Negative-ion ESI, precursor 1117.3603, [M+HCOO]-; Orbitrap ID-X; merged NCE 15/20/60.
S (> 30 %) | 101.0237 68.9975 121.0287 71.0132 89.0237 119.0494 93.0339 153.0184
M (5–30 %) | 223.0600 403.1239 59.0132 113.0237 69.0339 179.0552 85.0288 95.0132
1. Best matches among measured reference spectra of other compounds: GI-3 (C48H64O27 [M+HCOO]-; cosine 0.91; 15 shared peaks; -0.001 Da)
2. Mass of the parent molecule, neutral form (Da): 1072.3635
3. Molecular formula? C48H64O27
4. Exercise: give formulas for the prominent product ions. 101.0237 C4H5O3-, 71.0132 C3H3O2-, 68.9975 C3HO2-
5. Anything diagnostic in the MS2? 113.0237 = hexuronic-acid or hexose ring fragment; 59.0132 = acetate or sugar cross-ring ion
6. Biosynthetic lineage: Terpenoids / Monoterpenoids
7. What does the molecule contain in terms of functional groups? ester; phenol; alcohol; methoxy; glycoside; benzene ring
8. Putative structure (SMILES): CC=C1C(OC2OC(CO)C(O)C(O)C2O)OC=C(C(=O)OC)C1CC(=O)OCC1OC(OCCc2ccc(O)cc2)C(OC(=O)CC2C(C(=O)OC)=COC(OC3OC(CO)C(O)C(O)C3O)C2=CC)C(O)C1O
9. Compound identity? Oleonuezhenide
